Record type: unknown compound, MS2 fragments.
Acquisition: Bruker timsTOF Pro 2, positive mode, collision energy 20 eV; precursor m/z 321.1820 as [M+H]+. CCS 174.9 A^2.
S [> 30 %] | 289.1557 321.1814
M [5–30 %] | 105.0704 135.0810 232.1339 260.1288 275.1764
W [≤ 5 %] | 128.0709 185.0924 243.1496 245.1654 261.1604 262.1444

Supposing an [M+H]+ ion, M works out to 321.1820 - 1.0073 = 320.1747 Da.
Mass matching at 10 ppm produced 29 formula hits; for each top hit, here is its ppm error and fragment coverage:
C10H24N8O2S +1.3 ppm, 81%
C17H24N2O4 +3.5 ppm, 100%
C15H26F2N2OS +4.2 ppm, 68%
C12H22F2N6O2 -7.8 ppm, 69%
C13H26FN4O2P -9.4 ppm, 69%
The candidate C17H24N2O4 wins on explained fragment intensity; error +3.5 ppm, RDBE 7.
Proposed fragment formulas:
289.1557 C16H21N2O3+, loss of methanol (CH4O)
275.1764 C16H23N2O2+, loss of formic acid (or H2O + CO) (CH2O2)
260.1288 C15H18NO3+, loss of C2H7NO
232.1339 C14H18NO2+, loss of C3H7NO2
135.0810 C9H11O+, loss of C8H14N2O3
128.0709 C6H10NO2+, loss of C11H15NO2
105.0704 C8H9+, loss of C9H16N2O4
Pieces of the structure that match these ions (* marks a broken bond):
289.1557 *Cc1cccc(CN2CC(C(=O)NC)CCC2C(=O)O)c1
275.1764 *C1CCC(C(=O)NC)CN1Cc1cccc(COC)c1
260.1288 *C1CCC(C(=O)O)N(Cc2cccc(COC)c2)C1
232.1339 *Cc1cccc(CN2CC(*)CCC2C(=O)O)c1
All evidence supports C17H24N2O4 with the connectivity O=C(NC)C1CCC(C(=O)O)N(Cc2cccc(COC)c2)C1.
